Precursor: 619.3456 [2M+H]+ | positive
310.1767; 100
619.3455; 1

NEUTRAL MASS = 309.1689
FORMULA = C15H23N3O4
FRAGMENTS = 310.1767 C15H24N3O4+
RDBE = 6
INSTRUMENT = Bruker timsTOF Pro 2
COLLISION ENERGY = 20 eV
CCS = 233.0
